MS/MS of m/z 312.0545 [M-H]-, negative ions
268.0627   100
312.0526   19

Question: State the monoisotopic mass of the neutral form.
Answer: 313.0618
Question: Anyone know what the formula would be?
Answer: C16H12ClN3O2
Question: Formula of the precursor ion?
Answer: C16H11ClN3O2-
Question: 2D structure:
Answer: Nc1c(-c2ccc(Cl)cc2)cnn1-c1ccc(C(=O)O)cc1
Question: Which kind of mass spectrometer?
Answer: Orbitrap ID-X
Question: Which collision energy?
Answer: NCE 20%
